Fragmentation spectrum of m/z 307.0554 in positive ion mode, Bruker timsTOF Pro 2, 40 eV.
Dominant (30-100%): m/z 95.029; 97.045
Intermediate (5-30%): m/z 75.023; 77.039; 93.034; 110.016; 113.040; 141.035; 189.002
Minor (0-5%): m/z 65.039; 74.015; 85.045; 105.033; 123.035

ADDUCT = [M+H]+
FORMULA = C14H11FN2O3S
FRAGMENTS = 113.040 C6H6FO+; 110.016 C6H3FO+; 97.045 C6H6F+; 95.029 C6H4F+; 77.039 C6H5+
DIAGNOSTIC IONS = 77.039 = phenyl
GROUPS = methoxy; benzene ring; imidazole; aryl fluoride
SMILES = COc1cc(F)ccc1S(=O)(=O)n1cnc2ccccc21
